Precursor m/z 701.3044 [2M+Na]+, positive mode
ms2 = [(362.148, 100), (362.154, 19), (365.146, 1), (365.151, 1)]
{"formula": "C19H21N3O3", "instrument": "Bruker timsTOF Pro 2", "collision_energy": "40 eV", "ccs": "261.7"}
